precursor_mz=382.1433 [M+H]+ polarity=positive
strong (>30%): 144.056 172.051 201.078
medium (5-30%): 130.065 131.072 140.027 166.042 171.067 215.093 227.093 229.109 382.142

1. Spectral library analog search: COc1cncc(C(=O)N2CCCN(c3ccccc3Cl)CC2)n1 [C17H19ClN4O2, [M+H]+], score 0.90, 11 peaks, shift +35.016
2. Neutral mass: 381.1356
3. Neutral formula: C20H20ClN5O
4. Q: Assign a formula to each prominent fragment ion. 229.109 C12H13N4O+; 215.093 C11H11N4O+; 201.078 C10H9N4O+; 172.051 C9H6N3O+; 171.067 C9H7N4+; 166.042 C9H9ClN+; 144.056 C8H6N3+; 130.065 C9H8N+
5. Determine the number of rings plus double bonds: 13
6. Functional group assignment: amide, aniline nitrogen, benzene ring, pyridine, pyrazole, aryl chloride
7. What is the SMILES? O=C(c1cc(-n2cccn2)ccn1)N1CCCN(c2ccccc2Cl)CC1
8. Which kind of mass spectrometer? Bruker timsTOF Pro 2
9. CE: 40 eV
10. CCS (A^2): 185.8
